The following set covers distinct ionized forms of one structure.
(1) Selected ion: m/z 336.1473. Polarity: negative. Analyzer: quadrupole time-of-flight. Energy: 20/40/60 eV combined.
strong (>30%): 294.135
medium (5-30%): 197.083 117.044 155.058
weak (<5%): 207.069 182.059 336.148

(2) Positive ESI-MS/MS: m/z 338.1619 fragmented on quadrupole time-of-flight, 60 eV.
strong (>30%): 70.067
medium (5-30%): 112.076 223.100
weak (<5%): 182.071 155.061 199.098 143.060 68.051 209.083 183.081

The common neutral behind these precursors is 337.1546 from 336.1473 as [M-H]-, 337.1546 from 338.1619 as [M+H]+.
Formula:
C18H19N5O2
For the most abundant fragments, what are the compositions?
from the [M-H]- precursor, 294.135 C16H16N5O-; 207.069 C12H7N4-; 197.083 C11H9N4-; 117.044 C7H5N2-
Putative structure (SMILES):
CC(=O)N1CCCC1C(=O)Nc1cc(C)n(-c2cccc(C#N)c2)n1
